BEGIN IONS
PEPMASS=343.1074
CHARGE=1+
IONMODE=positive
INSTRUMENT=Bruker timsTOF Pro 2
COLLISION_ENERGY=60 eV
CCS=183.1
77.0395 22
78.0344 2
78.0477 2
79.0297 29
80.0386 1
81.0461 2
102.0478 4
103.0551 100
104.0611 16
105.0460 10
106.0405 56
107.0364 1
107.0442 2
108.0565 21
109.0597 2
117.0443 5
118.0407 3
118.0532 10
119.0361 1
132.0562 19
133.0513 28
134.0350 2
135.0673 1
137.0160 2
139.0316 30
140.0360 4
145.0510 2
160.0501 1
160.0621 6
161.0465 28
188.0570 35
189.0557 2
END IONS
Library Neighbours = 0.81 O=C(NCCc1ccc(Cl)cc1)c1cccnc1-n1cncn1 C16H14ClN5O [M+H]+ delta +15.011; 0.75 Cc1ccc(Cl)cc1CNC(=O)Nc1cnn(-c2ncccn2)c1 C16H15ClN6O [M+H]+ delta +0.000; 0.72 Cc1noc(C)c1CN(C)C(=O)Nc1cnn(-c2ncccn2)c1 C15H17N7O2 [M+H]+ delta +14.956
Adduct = [M+H]+
Neutral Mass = 342.0996
Candidate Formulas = C16H15ClN6O (+1.6 ppm), C21H17ClF2 (+4.2 ppm), C18H15FN2O4 (-4.3 ppm), C17H20ClFO4 (-9.6 ppm); 90 CHNOPSFCl formulas within 10 ppm
Formula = C16H15ClN6O
Fragments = 188.0570 C8H6N5O+; 160.0621 C7H6N5+; 139.0316 C8H8Cl+; 133.0513 C6H5N4+; 103.0551 C8H7+; 102.0478 C8H6+; 79.0297 C4H3N2+; 77.0395 C6H5+
Diagnostic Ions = 77.0395 = phenyl
Smiles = CC(NC(=O)Nc1cnn(-c2ncccn2)c1)c1ccc(Cl)cc1
